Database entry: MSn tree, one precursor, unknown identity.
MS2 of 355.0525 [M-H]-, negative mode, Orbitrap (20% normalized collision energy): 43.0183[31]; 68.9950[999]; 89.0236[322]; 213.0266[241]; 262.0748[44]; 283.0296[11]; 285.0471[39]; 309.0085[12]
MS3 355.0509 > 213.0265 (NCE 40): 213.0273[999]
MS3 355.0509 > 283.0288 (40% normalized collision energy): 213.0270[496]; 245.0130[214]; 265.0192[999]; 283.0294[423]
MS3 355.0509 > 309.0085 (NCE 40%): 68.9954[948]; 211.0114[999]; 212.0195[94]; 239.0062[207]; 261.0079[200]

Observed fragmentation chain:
C13H9F6N2O3- -(C2H6O)-> C11H3F6N2O2-
Empirical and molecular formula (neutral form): C13H10F6N2O3. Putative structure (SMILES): CCOC(=O)N1C(=O)c2ccccc2NC1(C(F)(F)F)C(F)(F)F.
